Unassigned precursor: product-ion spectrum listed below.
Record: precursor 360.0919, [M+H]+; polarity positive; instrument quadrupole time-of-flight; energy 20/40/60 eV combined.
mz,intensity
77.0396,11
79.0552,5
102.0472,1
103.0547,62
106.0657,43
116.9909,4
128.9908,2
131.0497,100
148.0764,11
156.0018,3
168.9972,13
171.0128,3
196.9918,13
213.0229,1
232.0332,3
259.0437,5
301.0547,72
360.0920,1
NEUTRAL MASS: 359.0837
PRECURSOR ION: C18H16ClFN3O2+
FRAGMENTS: 301.0547 C16H11ClFN2O+, 196.9918 C8H3ClFN2O+, 168.9972 C7H3ClFN2+, 106.0657 C7H8N+, 103.0547 C8H7+
FORMULA: C18H15ClFN3O2
RDBE: 12
GROUPS: amide; benzene ring; aryl fluoride; aryl chloride
SMILES: CC(=O)NC(Cc1nc(-c2ccc(F)cc2Cl)no1)c1ccccc1
NAME: N-{2-[3-(2-chloro-4-fluorophenyl)-1,2,4-oxadiazol-5-yl]-1-phenylethyl}acetamide
